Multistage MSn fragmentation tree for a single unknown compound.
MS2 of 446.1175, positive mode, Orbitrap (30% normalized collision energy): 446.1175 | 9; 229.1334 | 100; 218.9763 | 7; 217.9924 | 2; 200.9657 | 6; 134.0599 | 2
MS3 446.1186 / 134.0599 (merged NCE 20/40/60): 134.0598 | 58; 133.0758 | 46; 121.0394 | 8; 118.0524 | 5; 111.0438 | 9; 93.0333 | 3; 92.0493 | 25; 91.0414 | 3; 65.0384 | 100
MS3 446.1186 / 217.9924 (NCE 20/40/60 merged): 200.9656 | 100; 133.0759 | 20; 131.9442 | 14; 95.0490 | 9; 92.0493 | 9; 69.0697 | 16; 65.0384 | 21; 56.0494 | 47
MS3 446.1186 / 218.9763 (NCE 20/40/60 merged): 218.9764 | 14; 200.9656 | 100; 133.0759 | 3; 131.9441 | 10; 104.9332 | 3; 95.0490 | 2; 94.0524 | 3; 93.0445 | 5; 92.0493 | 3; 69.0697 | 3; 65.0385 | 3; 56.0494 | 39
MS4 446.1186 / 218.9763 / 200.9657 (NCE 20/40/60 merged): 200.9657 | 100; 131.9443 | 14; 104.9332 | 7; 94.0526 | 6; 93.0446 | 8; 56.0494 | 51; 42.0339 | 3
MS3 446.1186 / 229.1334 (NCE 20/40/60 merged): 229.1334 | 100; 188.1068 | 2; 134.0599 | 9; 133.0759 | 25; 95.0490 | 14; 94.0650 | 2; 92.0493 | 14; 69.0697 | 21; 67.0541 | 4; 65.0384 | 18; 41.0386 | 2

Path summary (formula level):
C20H25BrN5O2+, minus C12H17BrN4O gives C8H8NO+
C20H25BrN5O2+, minus C14H16N2O gives C6H9BrN3O+
C20H25BrN5O2+, minus C6H8BrN3O gives C14H17N2O+
Precursor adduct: [M+H]+
Which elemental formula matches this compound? C20H24BrN5O2
Molecular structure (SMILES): C1CCC(C(=O)Nc2ccc(C(C)=NNC(=O)c3nn(C)c(C)c3Br)cc2)C1
